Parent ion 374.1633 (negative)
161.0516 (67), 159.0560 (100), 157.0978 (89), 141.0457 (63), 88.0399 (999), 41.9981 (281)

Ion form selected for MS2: [M-H]-. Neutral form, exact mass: 375.1707. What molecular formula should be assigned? C18H22FN5O3. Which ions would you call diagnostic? 41.9981 = cyanate. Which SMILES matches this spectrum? C(OC)C(=O)N1CCN(C(=O)NCc2ccc(-n3ccnc3)c(F)c2)CC1. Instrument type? Orbitrap ID-X. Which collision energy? NCE 60%.
